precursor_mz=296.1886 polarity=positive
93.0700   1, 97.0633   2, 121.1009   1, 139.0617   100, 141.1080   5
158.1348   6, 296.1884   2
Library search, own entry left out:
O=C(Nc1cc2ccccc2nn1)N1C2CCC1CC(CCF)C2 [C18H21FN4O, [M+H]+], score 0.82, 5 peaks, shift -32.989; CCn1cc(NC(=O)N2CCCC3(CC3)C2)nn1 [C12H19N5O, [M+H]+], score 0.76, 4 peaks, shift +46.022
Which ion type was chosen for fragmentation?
[M+H]+
State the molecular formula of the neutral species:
C14H22FN5O
Interpreted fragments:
158.1348 C9H17FN+; 141.1080 C9H14F+; 139.0617 C5H7N4O+
What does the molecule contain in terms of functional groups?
urea; piperidine; pyrrolidine
In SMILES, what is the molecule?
Cn1nncc1CNC(=O)N1C2CCC1CC(CCF)C2
Name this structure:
3-(2-fluoroethyl)-N-[(1-methyl-1H-1,2,3-triazol-5-yl)methyl]-8-azabicyclo[3.2.1]octane-8-carboxamide
MS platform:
Bruker timsTOF Pro 2
Energy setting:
40 eV
Collision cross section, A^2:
162.0
